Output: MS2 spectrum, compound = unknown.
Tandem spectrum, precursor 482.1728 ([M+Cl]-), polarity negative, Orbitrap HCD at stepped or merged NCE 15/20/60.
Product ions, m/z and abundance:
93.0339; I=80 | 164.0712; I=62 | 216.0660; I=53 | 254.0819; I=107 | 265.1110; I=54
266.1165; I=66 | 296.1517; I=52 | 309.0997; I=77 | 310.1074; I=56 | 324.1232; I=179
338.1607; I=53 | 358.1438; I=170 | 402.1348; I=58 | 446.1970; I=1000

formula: C27H29NO5
smiles: CCOc1ccc(C2C(C(=O)OC)=C(C)NC3=C2C(=O)CC(c2ccc(OC)cc2)C3)cc1
